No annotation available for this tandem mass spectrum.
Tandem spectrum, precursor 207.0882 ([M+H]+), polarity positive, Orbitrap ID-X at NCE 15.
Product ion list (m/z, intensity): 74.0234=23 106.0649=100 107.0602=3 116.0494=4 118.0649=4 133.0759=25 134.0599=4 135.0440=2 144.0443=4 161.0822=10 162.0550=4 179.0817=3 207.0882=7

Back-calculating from [M+H]+, 207.0882 - 1.0073 yields a neutral mass of 206.0809 Da.
At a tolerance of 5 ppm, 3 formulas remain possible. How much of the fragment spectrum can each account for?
C9H10N4O2 +2.7 ppm, 100%
C6H11FN4O3 -2.9 ppm, 80%
C9H18OS2 +4.9 ppm, 0%
Under C9H10N4O2, m/z 161.0822 reads as C8H9N4+; under C6H11FN4O3 it has no valid formula.
Going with C9H10N4O2 here - most fragments fit it, +2.7 ppm off, RDBE 7.
Explaining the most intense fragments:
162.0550 C9H8NO2+, loss of H3N3
161.0822 C8H9N4+, loss of formic acid (or H2O + CO) (CH2O2)
144.0443 C9H6NO+, loss of H5N3O
116.0494 C8H6N+, loss of CH5N3O2
74.0234 C2H4NO2+, loss of C7H7N3
Observed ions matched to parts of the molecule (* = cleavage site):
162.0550 *c1ccc(CC(N)C(=O)O)cc1
161.0822 *C(N)Cc1ccc(N=[N+]=[N-])cc1
144.0443 *C(=O)C(N)Cc1ccc(*)cc1
116.0494 *c1ccc(CC(*)N)cc1
Confirmed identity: 4-Azido-L-phenylalanine, C9H10N4O2, NC(Cc1ccc(N=[N+]=[N-])cc1)C(=O)O
